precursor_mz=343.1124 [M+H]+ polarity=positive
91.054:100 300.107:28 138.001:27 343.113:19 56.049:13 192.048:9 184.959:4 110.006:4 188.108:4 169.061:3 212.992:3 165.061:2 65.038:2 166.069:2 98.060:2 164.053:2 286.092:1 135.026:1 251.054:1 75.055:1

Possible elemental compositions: C18H16ClFN4 (+1.1 ppm), C17H23ClO3S (-1.5 ppm), C16H12F2N6O (+3.1 ppm), C18H18N2O3S (+3.8 ppm), C18H18F4S (-4.1 ppm); 44 CHNOPSFCl formulas within 5 ppm. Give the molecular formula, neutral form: C18H18N2O3S. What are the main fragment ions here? 300.107 C17H18NO2S+, 192.048 C10H10NOS+, 188.108 C12H14NO+, 169.061 C7H9N2O3+, 138.001 C6H4NOS+, 110.006 C5H4NS+, 91.054 C7H7+. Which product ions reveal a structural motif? 91.054 = benzyl/tropylium. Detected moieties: ester; urea; benzene ring; thiophene. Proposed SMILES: CC1=C(C(=O)OCc2ccccc2)C(c2ccsc2)NC(=O)N1C. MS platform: Orbitrap ID-X. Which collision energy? merged NCE 20/30/60.
